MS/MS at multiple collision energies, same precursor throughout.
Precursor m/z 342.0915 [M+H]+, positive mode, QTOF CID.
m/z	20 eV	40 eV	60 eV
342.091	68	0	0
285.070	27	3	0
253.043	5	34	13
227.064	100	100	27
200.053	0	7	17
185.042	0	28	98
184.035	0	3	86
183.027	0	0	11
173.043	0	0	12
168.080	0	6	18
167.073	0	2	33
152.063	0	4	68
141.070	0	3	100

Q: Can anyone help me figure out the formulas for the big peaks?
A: 253.043 C14H9N2OS+, 227.064 C13H11N2S+
Q: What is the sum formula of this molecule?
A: C17H15N3O3S
Q: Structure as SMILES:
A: c1c(-c2csc(NC(=O)CNC(=O)OC)n2)ccc2ccccc12
Q: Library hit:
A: methyl N-({[4-(naphthalen-2-yl)-1,3-thiazol-2-yl]carbamoyl}methyl)carbamate
